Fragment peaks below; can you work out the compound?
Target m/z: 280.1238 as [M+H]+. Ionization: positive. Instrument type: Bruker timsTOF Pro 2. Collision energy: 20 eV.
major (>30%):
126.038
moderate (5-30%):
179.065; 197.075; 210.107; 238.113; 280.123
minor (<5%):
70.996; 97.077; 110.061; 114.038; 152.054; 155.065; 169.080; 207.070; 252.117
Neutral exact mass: 279.1154
Q: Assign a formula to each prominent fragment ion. 238.113 C10H16N5S+; 126.038 C6H8NS+
What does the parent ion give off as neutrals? C2H2O (ketene) to 238.113
Proposed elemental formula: C12H17N5OS
How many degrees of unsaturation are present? 7
Detected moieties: amide, thiazole
SMILES: CCc1nc(Cn2cc(CN(C)C(C)=O)nn2)cs1
